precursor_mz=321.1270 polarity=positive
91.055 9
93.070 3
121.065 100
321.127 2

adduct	[M+H]+
formula	C16H20N2O3S
rdbe	8
smiles	CNS(=O)(=O)c1cccc(CNCc2ccccc2OC)c1
name	3-({[(2-methoxyphenyl)methyl]amino}methyl)-N-methylbenzene-1-sulfonamide
instrument	Bruker timsTOF Pro 2
collision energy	20 eV
ccs	175.4
